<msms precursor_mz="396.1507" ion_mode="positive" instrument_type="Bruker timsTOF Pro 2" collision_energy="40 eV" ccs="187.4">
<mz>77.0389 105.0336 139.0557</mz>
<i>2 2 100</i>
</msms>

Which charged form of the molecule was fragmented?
[M+H]+
Predicted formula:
C17H22FN5O3S
Which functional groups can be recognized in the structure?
amide, methoxy, thioether, benzene ring, aryl fluoride
What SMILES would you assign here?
COc1ccc(CN(C)C(=O)CSc2nnnn2CC2CCCO2)cc1F
